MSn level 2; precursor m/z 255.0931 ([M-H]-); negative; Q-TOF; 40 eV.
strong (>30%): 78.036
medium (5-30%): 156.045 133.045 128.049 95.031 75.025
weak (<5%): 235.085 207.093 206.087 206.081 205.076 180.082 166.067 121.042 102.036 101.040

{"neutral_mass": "256.1012", "precursor_ion": "C15H12FN2O-", "fragments": "156.045 C10H6NO-; 133.045 C9H6F-; 128.049 C9H6N-; 121.042 C6H5N2O-; 95.031 C6H4F-", "formula": "C15H13FN2O", "rdbe": "10", "groups": "amide; benzene ring; pyridine; aryl fluoride", "smiles": "O=C(NC1CC1c1ccccc1F)c1ccncc1"}
